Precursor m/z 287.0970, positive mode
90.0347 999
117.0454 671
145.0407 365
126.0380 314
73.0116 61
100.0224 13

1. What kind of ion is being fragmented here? [M+H]+
2. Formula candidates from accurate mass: C10H17ClF2N2O3 (+0.5 ppm), C14H14N4OS (+3.1 ppm), C13H18O5S (+7.8 ppm), C8H14ClF3N6 (-8.2 ppm); 39 CHNOPSFCl formulas within 10 ppm
3. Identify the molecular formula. C14H14N4OS
4. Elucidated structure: Cc1csc(C(C)NC(=O)c2cccc3cn[nH]c23)n1
5. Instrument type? Bruker timsTOF Pro 2
6. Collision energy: 60 eV
